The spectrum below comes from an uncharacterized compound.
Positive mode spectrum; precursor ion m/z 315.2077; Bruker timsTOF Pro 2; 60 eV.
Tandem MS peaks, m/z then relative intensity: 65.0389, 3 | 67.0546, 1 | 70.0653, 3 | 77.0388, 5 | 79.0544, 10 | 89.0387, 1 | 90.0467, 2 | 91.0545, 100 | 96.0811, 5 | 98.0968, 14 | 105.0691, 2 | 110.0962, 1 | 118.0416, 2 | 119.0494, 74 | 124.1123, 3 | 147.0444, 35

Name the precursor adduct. [M+H]+
Which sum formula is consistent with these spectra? C19H26N2O2
Assigned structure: CCN1CCCC1C1CCCN1C(=O)c1ccc2c(c1)COC2
